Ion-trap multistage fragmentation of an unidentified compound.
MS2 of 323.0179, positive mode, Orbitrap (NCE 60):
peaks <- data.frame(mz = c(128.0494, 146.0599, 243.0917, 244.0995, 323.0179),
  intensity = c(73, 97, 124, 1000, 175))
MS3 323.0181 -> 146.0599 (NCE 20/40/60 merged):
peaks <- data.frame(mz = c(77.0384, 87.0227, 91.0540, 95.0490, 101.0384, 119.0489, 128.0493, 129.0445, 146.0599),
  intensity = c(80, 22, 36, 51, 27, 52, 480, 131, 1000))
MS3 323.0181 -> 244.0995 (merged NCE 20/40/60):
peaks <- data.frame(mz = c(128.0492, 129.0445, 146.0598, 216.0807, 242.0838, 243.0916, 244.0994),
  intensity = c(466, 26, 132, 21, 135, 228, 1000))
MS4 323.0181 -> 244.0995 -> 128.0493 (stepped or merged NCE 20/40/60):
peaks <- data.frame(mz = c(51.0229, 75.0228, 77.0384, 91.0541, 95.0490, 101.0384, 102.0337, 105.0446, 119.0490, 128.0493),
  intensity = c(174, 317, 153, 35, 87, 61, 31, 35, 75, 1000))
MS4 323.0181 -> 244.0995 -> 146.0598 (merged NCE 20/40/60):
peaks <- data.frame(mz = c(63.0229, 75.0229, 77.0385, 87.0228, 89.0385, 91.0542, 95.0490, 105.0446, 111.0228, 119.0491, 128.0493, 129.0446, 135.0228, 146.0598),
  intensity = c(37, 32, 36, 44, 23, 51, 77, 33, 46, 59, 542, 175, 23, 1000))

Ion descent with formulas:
C17H12BrN2+ -(Br)-> C17H12N2+
{"adduct": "[M+H]+", "formula": "C17H11BrN2", "smiles": "Brc1ccc(-c2cn3c(ccc4ccccc43)n2)cc1"}
